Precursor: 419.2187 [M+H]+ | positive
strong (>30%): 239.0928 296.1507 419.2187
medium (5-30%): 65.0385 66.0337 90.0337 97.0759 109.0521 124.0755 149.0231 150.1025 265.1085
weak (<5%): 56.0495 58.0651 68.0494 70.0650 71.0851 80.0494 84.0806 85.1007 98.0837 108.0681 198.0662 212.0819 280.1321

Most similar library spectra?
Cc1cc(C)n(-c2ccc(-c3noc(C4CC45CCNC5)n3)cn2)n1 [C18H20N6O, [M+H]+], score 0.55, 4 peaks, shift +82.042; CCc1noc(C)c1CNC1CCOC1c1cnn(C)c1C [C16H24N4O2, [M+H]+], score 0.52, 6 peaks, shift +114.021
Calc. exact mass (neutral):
418.2117
Formulas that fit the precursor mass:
C23H26N6O2 (-0.7 ppm), C19H35Cl2F3N2 (-3.6 ppm), C19H34ClF3O4 (+3.9 ppm), C22H30F4O3 (-4.0 ppm), C16H31FN8S2 (+4.1 ppm); 61 CHNOPSFCl formulas within 5 ppm
Which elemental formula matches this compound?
C23H26N6O2
Any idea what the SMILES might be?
COc1ccccc1NC(=O)Nc1cccc(-c2ccc(N3CCN(C)CC3)nn2)c1
MS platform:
Orbitrap ID-X, MSn scans merged into one pseudo-MS2
Energy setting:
merged NCE 20/40/45/60
